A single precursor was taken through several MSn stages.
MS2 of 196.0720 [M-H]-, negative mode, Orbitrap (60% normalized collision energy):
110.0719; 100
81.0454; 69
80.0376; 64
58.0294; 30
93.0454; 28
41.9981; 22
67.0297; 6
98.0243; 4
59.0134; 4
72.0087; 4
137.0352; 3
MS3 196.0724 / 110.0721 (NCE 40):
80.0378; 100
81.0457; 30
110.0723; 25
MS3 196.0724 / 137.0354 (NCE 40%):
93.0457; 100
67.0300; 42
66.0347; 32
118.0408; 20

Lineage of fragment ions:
C8H10N3O3-, minus C3H2O3 gives C5H8N3-
C8H10N3O3-, minus C2H5NO gives C6H5N2O2-
What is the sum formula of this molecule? C8H11N3O3. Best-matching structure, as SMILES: CC(=O)NC(Cc1cnc[nH]1)C(=O)O. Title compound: N-Acetyl-L-histidine.
